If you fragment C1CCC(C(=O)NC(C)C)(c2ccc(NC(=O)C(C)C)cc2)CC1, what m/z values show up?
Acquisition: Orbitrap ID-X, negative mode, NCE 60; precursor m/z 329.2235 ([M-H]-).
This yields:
ProductMz = 41.9980,172.1124,214.1225,242.1538,243.1614,329.2227
Relative intensity = 273,154,347,999,116,233
assignment = CNO-,C12H14N-,C14H16NO-,C16H20NO-,C16H21NO-,C20H29N2O2-
